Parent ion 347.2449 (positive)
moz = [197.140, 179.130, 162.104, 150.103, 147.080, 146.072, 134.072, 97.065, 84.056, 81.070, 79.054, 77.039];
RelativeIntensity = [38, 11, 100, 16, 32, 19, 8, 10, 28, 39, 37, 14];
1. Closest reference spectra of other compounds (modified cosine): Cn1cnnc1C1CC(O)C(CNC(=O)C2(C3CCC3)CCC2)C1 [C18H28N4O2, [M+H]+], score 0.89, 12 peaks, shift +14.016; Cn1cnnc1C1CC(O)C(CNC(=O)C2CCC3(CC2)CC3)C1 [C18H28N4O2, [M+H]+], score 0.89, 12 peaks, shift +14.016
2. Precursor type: [M+H]+
3. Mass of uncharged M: 346.2369
4. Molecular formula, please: C19H30N4O2
5. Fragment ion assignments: 197.140 C9H17N4O+; 162.104 C9H12N3+; 147.080 C10H11O+; 81.070 C6H9+; 79.054 C6H7+
6. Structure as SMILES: C1(C(C(=O)NCC2CC(c3nncn3C)CC2O)C2CCC2)CCC1
7. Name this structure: 2,2-dicyclobutyl-N-{[(1R,2R,4S)-2-hydroxy-4-(4-methyl-4H-1,2,4-triazol-3-yl)cyclopentyl]methyl}acetamide
8. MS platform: Bruker timsTOF Pro 2
9. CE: 60 eV
10. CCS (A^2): 187.4
